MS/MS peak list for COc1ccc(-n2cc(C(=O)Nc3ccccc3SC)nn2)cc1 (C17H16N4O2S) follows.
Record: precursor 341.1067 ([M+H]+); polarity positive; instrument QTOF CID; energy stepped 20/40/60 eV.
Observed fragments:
# big peaks [above 30% of base peak]
131.037, 174.055, 266.105, 298.077
# mid-size peaks [5-30%]
132.044, 134.060, 136.076, 146.061, 159.032, 165.025, 251.081, 270.082
